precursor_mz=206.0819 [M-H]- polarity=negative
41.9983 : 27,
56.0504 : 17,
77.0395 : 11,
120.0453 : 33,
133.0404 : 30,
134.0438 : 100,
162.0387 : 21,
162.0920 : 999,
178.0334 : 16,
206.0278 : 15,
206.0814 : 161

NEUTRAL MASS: 207.0895
FORMULA: C11H13NO3
NEUTRAL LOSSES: CO2 (carbon dioxide) to 162.0920
SMILES: CC(C)NC(=O)c1ccc(C(=O)O)cc1
NAME: N-Isopropylterephthalamic acid
INSTRUMENT: Orbitrap ID-X, MSn scans merged into one pseudo-MS2
COLLISION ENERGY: merged NCE 20/30/40/60
